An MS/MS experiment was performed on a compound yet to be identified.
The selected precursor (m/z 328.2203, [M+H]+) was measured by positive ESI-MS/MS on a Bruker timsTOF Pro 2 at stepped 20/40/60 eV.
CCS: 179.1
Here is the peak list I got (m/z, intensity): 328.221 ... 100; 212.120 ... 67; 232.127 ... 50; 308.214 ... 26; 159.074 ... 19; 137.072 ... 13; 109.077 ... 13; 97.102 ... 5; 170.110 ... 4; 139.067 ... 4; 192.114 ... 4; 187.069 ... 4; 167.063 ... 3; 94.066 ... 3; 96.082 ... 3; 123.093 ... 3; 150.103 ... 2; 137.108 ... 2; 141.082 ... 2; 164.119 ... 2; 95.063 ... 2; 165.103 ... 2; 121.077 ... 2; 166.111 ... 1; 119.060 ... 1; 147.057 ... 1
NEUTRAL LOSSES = FH (hydrogen fluoride) to 308.214
FORMULA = C17H27F2N3O
GROUPS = amide, pyrazole
SMILES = c1(CC(=O)N(CC)C2CCCCC2C)c(C)nn(C(F)F)c1C
